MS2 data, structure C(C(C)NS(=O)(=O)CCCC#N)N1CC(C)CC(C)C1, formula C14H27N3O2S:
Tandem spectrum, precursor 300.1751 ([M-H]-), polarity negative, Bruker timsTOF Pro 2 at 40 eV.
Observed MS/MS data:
247.149(100) | 233.133(22) | 215.123(8) | 105.997(40) | 93.997(39) | 78.986(13) | 64.971(39) | 63.963(63)
CCS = 175.9
